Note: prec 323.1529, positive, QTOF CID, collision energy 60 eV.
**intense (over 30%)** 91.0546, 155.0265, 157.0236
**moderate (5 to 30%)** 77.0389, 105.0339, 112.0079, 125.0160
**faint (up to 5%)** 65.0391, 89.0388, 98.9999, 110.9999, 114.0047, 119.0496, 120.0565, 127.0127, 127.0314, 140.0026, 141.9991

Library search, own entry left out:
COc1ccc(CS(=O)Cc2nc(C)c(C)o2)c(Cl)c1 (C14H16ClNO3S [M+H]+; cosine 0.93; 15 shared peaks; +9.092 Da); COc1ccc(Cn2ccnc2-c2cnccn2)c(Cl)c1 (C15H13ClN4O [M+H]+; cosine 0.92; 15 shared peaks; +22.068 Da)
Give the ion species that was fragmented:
[M+H]+
Suggest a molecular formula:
C17H23ClN2O2
Assigned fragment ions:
155.0265 C8H8ClO+, 112.0079 C6H5Cl+, 91.0546 C7H7+
Elucidated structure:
COc1ccc(CN2CCC(N3CCCC3=O)CC2)c(Cl)c1
Any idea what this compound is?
1-{1-[(2-chloro-4-methoxyphenyl)methyl]piperidin-4-yl}pyrrolidin-2-one
